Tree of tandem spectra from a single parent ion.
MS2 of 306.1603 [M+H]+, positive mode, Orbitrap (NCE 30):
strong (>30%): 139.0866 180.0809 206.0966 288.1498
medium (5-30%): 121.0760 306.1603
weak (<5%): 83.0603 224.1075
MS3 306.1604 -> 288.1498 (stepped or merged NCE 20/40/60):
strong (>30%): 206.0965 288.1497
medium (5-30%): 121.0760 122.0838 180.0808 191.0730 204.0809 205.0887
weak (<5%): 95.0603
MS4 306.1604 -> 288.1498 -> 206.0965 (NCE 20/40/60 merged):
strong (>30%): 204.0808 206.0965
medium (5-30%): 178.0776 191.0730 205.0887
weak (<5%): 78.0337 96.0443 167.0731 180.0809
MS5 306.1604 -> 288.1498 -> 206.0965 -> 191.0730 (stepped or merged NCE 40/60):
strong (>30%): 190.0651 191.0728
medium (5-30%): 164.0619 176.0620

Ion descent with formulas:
C19H20N3O+ -(H2O)-> C19H18N3+ -(C4H6N2)-> C15H12N+ -(CH3)-> C14H9N+
Q: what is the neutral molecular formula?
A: C19H19N3O
Q: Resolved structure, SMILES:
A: c1cccc2c1c1ccccc1n2CC(O)Cn1ccc(C)n1
